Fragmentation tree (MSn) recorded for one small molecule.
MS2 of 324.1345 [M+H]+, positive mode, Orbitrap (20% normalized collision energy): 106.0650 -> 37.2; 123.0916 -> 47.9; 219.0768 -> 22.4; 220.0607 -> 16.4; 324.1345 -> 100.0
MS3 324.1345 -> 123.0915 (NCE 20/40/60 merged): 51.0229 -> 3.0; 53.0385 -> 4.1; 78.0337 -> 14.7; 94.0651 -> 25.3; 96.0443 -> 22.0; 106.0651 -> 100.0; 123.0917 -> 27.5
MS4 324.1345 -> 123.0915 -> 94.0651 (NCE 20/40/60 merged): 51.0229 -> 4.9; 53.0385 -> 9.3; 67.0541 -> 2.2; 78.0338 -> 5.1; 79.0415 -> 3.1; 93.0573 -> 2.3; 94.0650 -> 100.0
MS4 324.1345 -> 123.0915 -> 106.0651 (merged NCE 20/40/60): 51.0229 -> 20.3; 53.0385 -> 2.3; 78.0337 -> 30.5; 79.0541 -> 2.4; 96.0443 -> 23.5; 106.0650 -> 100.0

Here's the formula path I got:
C18H18N3O3+ -(C11H7NO3)-> C7H11N2+ -(CH3N)-> C6H8N+
C18H18N3O3+ -(C11H7NO3)-> C7H11N2+ -(H3N)-> C7H8N+
{"formula": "C18H17N3O3", "smiles": "COc1ccc2c(=O)c(C(=O)NCCc3ccccn3)c[nH]c2c1"}
